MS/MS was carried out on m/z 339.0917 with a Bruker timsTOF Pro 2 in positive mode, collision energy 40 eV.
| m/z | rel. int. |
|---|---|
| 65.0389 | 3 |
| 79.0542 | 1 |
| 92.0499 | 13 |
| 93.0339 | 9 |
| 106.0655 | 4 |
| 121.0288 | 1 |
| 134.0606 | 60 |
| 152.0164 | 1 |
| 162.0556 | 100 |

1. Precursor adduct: [M+H]+
2. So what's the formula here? C17H14N4O2S
3. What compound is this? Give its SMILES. CC(=O)Nc1cccc(C(=O)Nc2nc(-c3ccccc3)ns2)c1
4. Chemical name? 3-acetamido-N-(3-phenyl-1,2,4-thiadiazol-5-yl)benzamide
